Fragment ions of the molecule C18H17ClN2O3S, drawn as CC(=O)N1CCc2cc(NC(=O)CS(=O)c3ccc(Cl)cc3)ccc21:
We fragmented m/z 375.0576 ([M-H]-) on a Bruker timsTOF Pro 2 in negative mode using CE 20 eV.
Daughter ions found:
172.9836:100[C7H6ClOS-] 285.0804:82 375.0571:68[C18H16ClN2O3S-] 154.9731:22[C7H4ClS-] 215.0832:6[C12H11N2O2-] 222.0602:6 263.0521:3 331.0679:3[C17H16ClN2OS-]
Ion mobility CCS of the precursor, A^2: 191.2
